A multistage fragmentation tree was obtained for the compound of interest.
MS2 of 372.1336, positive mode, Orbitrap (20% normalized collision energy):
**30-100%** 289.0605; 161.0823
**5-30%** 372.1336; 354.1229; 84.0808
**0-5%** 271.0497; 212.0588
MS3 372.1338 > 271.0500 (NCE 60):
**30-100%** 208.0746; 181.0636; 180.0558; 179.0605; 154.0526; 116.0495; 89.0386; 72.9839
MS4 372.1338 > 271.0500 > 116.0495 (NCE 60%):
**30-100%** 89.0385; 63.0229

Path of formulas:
C17H19ClN7O+ -(C5H11NO)-> C12H8ClN6+
Adduct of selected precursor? [M+H]+
Formula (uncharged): C17H18ClN7O
Name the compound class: Carboxylic acid derivatives
Deduced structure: O=C(Nc1cn[nH]c1-c1ccccn1)c1nn(C2CCNCC2)cc1Cl
